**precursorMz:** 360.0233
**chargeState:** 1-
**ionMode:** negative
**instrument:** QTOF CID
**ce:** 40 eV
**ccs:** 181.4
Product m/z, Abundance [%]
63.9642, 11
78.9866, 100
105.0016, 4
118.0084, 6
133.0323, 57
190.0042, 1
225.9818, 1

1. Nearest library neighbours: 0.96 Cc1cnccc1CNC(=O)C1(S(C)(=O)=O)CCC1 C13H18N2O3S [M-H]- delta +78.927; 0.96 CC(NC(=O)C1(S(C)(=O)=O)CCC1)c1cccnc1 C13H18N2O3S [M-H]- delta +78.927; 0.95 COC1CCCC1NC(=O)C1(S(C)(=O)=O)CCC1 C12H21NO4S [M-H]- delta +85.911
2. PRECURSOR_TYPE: [M-H]-
3. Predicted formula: C15H17Cl2NO3S
4. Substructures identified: amide; sulfone; benzene ring; aryl chloride
5. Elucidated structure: CS(=O)(=O)C1(C(=O)NC2CC2c2ccc(Cl)cc2Cl)CCC1
